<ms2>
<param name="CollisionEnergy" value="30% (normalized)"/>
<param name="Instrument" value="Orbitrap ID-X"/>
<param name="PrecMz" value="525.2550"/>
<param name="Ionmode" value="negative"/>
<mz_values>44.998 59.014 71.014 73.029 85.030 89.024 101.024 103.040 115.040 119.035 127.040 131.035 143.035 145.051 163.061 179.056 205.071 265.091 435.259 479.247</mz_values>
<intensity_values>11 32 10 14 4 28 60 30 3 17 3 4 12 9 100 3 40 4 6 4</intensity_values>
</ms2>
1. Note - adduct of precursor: [M+HCOO]-
2. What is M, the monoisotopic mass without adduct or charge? 480.2571
3. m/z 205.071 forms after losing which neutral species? C15H28O7
4. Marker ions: 59.014 = acetate or sugar cross-ring ion
5. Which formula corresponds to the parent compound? C22H40O11
6. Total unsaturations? 3
7. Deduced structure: C(C)(=CCCC(C)(C)O)CCOC1OC(COC2OC(C)C(O)C(O)C2O)C(O)C(O)C1O
